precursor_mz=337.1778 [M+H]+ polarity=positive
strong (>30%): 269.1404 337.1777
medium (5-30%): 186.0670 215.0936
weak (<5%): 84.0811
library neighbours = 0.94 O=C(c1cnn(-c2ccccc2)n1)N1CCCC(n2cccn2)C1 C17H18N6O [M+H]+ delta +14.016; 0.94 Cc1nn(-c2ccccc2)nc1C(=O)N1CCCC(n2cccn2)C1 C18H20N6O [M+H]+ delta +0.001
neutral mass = 336.1699
formula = C18H20N6O
fragments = 269.1404 C15H17N4O+; 215.0936 C11H11N4O+; 186.0670 C10H8N3O+
rdbe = 12
groups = amide; benzene ring; piperidine; pyrazole
smiles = Cc1cccc(-n2ncc(C(=O)N3CCCC(n4cccn4)C3)n2)c1
instrument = Bruker timsTOF Pro 2
collision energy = 20 eV
ccs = 184.3
